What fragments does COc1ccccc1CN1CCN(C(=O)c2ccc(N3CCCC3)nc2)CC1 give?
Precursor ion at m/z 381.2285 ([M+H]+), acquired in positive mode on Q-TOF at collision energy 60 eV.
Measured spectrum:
#, mass/charge, height
1, 70.0658, 9
2, 78.0348, 4
3, 91.0551, 15
4, 119.0608, 3
5, 120.0811, 23
6, 121.0654, 2
7, 130.0661, 3
8, 132.0682, 4
9, 147.0926, 3
10, 175.0869, 100
CCS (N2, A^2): 202.8
